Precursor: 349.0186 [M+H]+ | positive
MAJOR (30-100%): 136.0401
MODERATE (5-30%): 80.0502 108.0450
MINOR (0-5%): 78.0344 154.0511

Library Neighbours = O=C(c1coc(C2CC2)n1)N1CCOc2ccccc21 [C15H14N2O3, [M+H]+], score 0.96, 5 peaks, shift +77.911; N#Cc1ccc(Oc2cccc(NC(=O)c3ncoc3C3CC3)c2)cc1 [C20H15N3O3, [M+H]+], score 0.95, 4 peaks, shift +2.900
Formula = C15H13BrN2O3
Smiles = O=C(c1coc(C2CC2)n1)N1CCOc2c(Br)cccc21
Instrument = Bruker timsTOF Pro 2
Collision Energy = 40 eV
Ccs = 172.8
